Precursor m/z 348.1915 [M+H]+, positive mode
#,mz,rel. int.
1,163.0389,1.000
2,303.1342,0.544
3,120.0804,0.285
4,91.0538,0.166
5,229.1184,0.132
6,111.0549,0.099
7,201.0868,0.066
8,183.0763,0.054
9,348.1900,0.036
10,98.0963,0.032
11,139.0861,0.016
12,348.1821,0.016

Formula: C18H25N3O4
Fragments: 303.1342 C16H19N2O4+; 163.0389 C9H7O3+; 120.0804 C8H10N+; 111.0549 C5H7N2O+; 91.0538 C7H7+
Smiles: CN(C)C(=O)N1CCC(CNC(=O)c2cccc3c2OCCO3)CC1
Instrument: Orbitrap ID-X
Collision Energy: 30% (normalized)
